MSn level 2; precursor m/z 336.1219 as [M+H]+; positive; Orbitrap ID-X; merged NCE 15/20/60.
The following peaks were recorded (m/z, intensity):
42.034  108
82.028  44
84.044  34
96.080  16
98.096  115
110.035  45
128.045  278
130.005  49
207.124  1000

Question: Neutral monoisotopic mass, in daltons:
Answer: 335.1149
Question: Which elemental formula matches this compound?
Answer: C15H18ClN5O2
Question: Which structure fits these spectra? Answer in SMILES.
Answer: n1nn(C)cc1C(=O)N1CCC(COc2ccncc2Cl)CC1
